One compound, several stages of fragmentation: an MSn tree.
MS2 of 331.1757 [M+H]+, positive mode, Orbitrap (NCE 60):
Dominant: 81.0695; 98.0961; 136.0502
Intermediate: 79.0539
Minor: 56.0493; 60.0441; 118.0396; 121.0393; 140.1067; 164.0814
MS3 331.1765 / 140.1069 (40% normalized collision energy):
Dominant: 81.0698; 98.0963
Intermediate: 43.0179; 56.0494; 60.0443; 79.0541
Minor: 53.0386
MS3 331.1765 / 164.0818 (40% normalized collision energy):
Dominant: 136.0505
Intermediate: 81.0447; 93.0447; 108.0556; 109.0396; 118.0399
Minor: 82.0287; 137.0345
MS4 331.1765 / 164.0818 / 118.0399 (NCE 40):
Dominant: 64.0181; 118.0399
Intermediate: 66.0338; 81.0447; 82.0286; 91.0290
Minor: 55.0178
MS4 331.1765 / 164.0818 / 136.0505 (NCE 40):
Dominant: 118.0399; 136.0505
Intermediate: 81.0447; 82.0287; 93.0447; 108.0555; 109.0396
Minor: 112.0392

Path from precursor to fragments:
C17H23N4O3+, minus C9H9N3O2 gives C8H14NO+
C17H23N4O3+, minus C9H13NO2 gives C8H10N3O+, minus C2H6O gives C6H4N3+
C17H23N4O3+, minus C9H13NO2 gives C8H10N3O+, minus C2H4 gives C6H6N3O+
Formula:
C17H22N4O3
Resolved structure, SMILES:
CCOc1ncccc1-c1noc(C(NC(C)=O)C2CCCC2)n1
